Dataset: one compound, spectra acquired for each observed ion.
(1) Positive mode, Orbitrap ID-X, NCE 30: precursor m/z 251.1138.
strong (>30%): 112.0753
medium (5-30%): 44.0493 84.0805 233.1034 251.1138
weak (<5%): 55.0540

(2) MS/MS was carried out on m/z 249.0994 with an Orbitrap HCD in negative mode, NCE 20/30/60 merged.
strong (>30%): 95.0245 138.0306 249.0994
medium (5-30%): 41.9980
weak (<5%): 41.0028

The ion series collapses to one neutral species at 250.1065 from 251.1138 as [M+H]+, 250.1067 from 249.0994 as [M-H]-.
MolecularFormula: C11H14N4O3
Which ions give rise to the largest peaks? from the [M+H]+ precursor, 233.1034 C11H13N4O2+, 112.0753 C6H10NO+, 84.0805 C5H10N+, 44.0493 C2H6N+
Structure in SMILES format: CN1CCC(CNC(=O)c2cc(=O)[nH]cn2)C1=O
